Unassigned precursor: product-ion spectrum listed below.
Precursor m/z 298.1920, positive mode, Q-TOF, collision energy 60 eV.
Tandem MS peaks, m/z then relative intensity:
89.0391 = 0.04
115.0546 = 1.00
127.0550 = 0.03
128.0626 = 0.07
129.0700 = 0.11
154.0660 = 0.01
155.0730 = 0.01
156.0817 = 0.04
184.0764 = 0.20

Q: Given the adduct [M+H]+, what is the neutral mass? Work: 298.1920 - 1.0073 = 297.1847 Da.
Candidates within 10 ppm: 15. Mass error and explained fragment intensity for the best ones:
C18H23N3O +2.1 ppm, 100%
C8H21F2N9O +3.4 ppm, 92%
C8H24FN9S -4.1 ppm, 74%
C11H20FN9 +7.2 ppm, 82%
C18H23N3O accounts for the largest share of fragment intensity and is selected (+2.1 ppm, RDBE 9).
Sub-formulas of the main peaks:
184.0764 C12H10NO+, loss of C6H14N2
156.0817 C11H10N+, loss of C7H14N2O
Fragments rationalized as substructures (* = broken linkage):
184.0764 *C(=O)c1ccc(-c2ccccc2)n1C
156.0817 *c1ccc(-c2ccccc2)n1C
ID: CNC1CCCN(C(=O)c2ccc(-c3ccccc3)n2C)C1  FORMULA: C18H23N3O
Heads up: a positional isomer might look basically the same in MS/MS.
